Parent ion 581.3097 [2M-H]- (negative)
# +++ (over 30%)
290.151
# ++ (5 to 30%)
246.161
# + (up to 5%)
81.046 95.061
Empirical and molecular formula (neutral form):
C15H21N3O3
Structural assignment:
Cc1cc(C(=O)N2CCC(C(=O)O)C3CCCC32)n(C)n1
Common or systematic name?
1-(1,3-dimethyl-1H-pyrazole-5-carbonyl)-octahydro-1H-cyclopenta[b]pyridine-4-carboxylic acid
Which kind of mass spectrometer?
Bruker timsTOF Pro 2
Which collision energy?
20/40/60 eV combined
CCS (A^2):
238.3
